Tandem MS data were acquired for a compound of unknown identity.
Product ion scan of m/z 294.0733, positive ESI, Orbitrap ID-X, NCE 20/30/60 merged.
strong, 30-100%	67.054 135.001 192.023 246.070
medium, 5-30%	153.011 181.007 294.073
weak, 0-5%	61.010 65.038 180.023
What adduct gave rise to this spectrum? [M+H]+
Monoisotopic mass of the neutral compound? 293.0657
What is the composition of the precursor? C13H16N3OS2+
Fragment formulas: 246.070 C12H12N3OS+, 192.023 C8H6N3OS+, 135.001 C6H3N2S+, 67.054 C5H7+, 61.010 C2H5S+
What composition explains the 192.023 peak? C8H6N3OS+
Anyone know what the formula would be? C13H15N3OS2
Give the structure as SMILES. N1(C(=O)c2ncnc3sccc23)CCCC1CSC
